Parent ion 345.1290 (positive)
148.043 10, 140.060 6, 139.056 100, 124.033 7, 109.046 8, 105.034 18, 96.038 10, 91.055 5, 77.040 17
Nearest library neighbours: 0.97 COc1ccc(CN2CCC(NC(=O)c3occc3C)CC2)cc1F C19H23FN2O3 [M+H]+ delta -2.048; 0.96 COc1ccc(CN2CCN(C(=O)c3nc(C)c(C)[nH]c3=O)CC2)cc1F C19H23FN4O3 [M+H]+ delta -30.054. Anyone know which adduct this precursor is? [M+H]+. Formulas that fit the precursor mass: C18H20F4S (-1.3 ppm), C15H21FN2O4S (+3.2 ppm), C18H18ClFN4 (+3.8 ppm); 82 CHNOPSFCl formulas within 10 ppm. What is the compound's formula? C15H21FN2O4S. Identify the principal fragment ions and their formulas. 148.043 C5H10NO2S+; 139.056 C8H8FO+; 96.038 C6H5F+. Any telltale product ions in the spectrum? 109.046 = fluorobenzyl. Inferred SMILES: COc1ccc(CN(C)C(=O)CN2CCS(=O)(=O)CC2)cc1F. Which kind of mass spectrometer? Bruker timsTOF Pro 2. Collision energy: 60 eV. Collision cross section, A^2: 182.6.
